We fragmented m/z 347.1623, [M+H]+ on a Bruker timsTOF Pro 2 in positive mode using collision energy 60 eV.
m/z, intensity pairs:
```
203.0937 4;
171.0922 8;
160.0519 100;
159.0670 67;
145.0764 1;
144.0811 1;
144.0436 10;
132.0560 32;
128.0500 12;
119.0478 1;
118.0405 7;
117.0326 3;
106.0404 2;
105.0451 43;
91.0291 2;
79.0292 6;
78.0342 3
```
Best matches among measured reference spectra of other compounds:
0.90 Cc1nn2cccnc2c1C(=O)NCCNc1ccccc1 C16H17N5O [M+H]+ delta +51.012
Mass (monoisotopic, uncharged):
346.1542
Formula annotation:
C19H18N6O
Assigned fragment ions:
203.0937 C10H11N4O+, 171.0922 C11H11N2+, 160.0519 C8H6N3O+, 159.0670 C8H7N4+, 132.0560 C7H6N3+, 128.0500 C9H6N+, 118.0405 C6H4N3+
Functional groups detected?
amide; benzene ring; pyridine; pyrazole; pyrimidine
Which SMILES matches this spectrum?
c1cccc2ccc(NCCNC(=O)c3c(C)nn4cccnc34)nc12
